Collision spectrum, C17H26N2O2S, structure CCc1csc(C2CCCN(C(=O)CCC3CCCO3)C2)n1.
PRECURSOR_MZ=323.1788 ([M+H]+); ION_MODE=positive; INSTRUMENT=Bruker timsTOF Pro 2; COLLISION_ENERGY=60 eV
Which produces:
strong (>30%): 168.085 [C9H14NS+] 126.038 [C6H8NS+]
medium (5-30%): 79.054 [C6H7+] 81.070 [C6H9+] 127.045 [C6H9NS+] 140.053 [C7H10NS+] 85.029 [C4H5O2+] 128.053 [C6H10NS+] 154.069 [C8H12NS+] 180.085 [C10H14NS+] 165.060 [C9H11NS+]
